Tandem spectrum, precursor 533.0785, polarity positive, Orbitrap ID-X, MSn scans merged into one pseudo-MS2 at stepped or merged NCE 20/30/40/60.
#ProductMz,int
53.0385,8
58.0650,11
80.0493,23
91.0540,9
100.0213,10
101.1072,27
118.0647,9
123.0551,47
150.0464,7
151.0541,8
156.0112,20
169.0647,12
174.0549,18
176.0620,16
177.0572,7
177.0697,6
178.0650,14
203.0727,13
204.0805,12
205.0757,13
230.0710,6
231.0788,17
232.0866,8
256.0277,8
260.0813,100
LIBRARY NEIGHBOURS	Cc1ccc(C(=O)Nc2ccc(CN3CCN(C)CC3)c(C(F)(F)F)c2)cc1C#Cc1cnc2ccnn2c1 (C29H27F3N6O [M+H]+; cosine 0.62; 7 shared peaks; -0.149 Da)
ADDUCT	[M]+
FORMULA	C22H21N4O8S2+
GROUPS	carboxylic acid; amide; lactam; sulfonic acid; thioether; benzene ring; pyridine
SMILES	NC(=O)c1cc[n+](CC2=C(C(=O)O)N3C(=O)C(NC(=O)C(c4ccccc4)S(=O)(=O)O)C3SC2)cc1
NAME	cefsulodin
